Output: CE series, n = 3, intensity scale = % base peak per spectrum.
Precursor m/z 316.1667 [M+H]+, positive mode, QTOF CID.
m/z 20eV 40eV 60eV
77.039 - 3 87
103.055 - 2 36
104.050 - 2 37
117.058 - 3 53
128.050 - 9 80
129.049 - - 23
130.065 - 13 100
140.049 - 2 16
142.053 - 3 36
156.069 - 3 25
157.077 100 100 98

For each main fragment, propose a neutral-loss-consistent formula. 157.077 C10H9N2+; 156.069 C10H8N2+; 142.053 C9H6N2+; 140.049 C10H6N+; 128.050 C9H6N+; 77.039 C6H5+. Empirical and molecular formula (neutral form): C17H21N3O3. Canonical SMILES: COC(=O)CC1CN(Cc2cnn(-c3ccccc3)c2)CCO1.
